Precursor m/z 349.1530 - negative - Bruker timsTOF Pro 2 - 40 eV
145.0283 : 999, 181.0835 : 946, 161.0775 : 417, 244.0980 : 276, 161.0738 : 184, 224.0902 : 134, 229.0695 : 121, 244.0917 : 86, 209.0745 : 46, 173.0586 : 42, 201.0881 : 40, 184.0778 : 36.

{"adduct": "[M-H]-", "formula": "C19H21F3N2O", "precursor_ion": "C19H20F3N2O-", "name": "3-amino-2-methyl-3-phenyl-N-{1-[3-(trifluoromethyl)phenyl]ethyl}propanamide", "smiles": "CC(NC(=O)C(C)C(N)c1ccccc1)c1cccc(C(F)(F)F)c1"}
